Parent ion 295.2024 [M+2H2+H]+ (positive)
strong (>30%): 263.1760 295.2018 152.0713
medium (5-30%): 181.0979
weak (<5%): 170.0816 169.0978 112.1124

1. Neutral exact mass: 290.1630
2. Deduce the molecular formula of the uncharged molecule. C16H22N2O3
3. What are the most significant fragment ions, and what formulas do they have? 263.1760 C15H23N2O2+, 152.0713 C8H10NO2+
4. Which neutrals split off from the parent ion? CH4O (methanol) to 263.1760
5. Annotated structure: COCc1cccc(CC(=O)N2CC(C)C(C(N)=O)C2)c1
6. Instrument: Bruker timsTOF Pro 2
7. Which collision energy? 20 eV
8. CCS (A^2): 172.4
